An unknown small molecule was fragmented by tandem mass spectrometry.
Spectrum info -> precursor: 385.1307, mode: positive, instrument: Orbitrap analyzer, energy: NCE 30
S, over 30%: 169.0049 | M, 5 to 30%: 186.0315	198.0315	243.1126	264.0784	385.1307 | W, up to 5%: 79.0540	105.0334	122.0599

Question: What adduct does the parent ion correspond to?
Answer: [M+H]+
Question: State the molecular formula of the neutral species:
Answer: C21H21ClN2O3
Question: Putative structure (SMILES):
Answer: COc1cc(Cl)ccc1C(=O)N1CC2CC(NC(=O)c3ccccc3)C1C2
